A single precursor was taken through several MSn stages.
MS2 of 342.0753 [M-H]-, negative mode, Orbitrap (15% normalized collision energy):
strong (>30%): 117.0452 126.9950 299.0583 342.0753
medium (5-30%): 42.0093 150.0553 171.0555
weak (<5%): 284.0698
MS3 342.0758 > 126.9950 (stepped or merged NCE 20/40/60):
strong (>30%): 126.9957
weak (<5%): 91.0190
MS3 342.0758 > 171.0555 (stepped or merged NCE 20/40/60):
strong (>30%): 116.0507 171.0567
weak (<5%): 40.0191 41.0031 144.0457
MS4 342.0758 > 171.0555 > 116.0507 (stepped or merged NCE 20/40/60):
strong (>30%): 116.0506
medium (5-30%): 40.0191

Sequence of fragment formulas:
C16H13ClN5O2- -(C10H9N5O)-> C6H4ClO-
FORMULA	C16H14ClN5O2
SMILES	O=C(COc1ccc(Cl)cc1)NCc1nnnn1-c1ccccc1
